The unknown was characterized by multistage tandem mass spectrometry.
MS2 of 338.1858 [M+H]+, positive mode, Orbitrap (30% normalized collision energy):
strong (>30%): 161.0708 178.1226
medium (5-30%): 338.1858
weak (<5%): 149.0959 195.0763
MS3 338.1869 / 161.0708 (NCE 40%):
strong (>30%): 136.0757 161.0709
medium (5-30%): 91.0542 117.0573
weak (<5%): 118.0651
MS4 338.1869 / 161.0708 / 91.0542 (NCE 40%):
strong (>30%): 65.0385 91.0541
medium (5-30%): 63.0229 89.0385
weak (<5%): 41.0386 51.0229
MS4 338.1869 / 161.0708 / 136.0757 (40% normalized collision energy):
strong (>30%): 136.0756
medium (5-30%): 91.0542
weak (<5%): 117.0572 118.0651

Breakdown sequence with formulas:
C20H24N3O2+, minus C11H15NO gives C9H9N2O+, minus C2H2N2O gives C7H7+
{"formula": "C20H23N3O2", "smiles": "COc1ccc2c(c1)CCN(C(=O)Nc1ccc3c(n1)CCC3)CC2"}
